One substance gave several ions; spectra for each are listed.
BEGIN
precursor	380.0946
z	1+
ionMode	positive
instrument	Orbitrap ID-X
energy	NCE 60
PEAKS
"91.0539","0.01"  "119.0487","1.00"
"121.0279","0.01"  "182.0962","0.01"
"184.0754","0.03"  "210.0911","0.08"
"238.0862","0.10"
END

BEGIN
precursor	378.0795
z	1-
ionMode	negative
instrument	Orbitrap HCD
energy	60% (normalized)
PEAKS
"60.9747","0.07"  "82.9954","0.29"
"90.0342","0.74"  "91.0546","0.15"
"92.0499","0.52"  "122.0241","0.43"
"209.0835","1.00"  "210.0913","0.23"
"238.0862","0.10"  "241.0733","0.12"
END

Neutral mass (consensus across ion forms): 379.0873 from 380.0946 as [M+H]+, 379.0868 from 378.0795 as [M-H]-
Q: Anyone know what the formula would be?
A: C21H17NO4S
Q: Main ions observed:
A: from the [M+H]+ precursor, 238.0862 C15H12NO2+; 210.0911 C14H12NO+; 119.0487 C8H7O+
Q: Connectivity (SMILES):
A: Cc1ccc(C(=O)Nc2cccc(C(=O)OCC(=O)c3cccs3)c2)cc1
Q: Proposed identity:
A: 2-oxo-2-(2-thienyl)ethyl 3-[(4-methylbenzoyl)amino]benzoate
